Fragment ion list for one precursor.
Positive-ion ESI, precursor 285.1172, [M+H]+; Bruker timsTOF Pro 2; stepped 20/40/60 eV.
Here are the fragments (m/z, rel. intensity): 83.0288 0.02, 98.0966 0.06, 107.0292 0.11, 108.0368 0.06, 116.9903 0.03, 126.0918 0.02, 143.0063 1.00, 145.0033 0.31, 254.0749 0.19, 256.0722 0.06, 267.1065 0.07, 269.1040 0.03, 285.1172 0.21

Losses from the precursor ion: H2O (water) to 267.1065, CH5N (methylamine) to 254.0749. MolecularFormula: C14H18ClFN2O. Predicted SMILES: c1cc(CNC2CCCC2C(=O)NC)c(F)cc1Cl.
